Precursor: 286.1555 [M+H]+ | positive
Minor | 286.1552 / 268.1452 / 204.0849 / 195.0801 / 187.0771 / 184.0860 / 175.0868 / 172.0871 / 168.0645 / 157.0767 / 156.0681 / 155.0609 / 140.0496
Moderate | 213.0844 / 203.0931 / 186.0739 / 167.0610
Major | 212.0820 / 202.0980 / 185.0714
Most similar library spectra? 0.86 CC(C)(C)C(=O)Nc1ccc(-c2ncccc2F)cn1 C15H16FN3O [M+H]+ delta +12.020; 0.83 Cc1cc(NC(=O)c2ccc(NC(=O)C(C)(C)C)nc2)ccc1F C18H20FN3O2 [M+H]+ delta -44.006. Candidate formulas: C16H19N3O2 (+1.7 ppm), C14H24NO3P (-4.1 ppm), C12H25ClFNO3 (-8.7 ppm), C10H24ClN3O4 (+9.4 ppm); 20 CHNOPSFCl formulas within 10 ppm. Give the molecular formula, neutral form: C16H19N3O2. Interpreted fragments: 212.0820 C12H10N3O+; 202.0980 C11H12N3O+; 185.0714 C11H9N2O+. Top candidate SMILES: CC(C)(C)C(=O)Nc1ccc(-c2cc(CO)ccn2)cn1. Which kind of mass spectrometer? Bruker timsTOF Pro 2. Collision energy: 40 eV. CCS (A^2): 174.9.
